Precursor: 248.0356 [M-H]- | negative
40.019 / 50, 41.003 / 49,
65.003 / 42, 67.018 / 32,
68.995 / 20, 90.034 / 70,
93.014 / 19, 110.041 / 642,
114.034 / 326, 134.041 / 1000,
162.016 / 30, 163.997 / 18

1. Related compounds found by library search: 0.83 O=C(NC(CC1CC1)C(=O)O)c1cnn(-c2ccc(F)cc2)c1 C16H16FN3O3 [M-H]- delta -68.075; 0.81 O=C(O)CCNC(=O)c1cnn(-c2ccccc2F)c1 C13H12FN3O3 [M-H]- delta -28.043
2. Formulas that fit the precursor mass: C7H9ClFN5O2 (0.0 ppm), C6H9FN5O3P (+0.7 ppm), C8H13ClN3O2P (-2.1 ppm), C12H8FNO4 (-3.5 ppm), C10H8ClN5O (+4.6 ppm); 13 CHNOPSFCl formulas within 5 ppm
3. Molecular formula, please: C12H8FNO4
4. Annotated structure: O=C(O)c1coc(C(=O)Nc2cccc(F)c2)c1
5. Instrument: Orbitrap ID-X
6. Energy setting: NCE 60
